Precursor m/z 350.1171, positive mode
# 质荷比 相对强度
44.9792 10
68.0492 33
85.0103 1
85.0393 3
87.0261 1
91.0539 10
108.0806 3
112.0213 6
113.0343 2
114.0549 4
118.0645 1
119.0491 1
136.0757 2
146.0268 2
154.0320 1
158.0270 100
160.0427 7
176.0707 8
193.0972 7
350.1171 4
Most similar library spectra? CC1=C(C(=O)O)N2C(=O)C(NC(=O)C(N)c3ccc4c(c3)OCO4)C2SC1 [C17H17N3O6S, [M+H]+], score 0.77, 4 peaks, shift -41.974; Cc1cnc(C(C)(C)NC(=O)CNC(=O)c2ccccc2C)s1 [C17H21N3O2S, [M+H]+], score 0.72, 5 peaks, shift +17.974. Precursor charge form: [M+H]+. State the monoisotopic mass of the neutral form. 349.1096. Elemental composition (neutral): C16H19N3O4S. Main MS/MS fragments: 158.0270 C6H8NO2S+, 68.0492 C4H6N+, 44.9792 CHS+. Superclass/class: Carboxylic acids and derivatives / Amino acids, peptides, and analogues. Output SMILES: CC1=C(C(=O)O)N2C(=O)C(NC(=O)C(N)C3=CCC=CC3)C2SC1. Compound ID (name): cephradine. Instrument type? Orbitrap ID-X. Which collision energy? merged NCE 15/20/60.
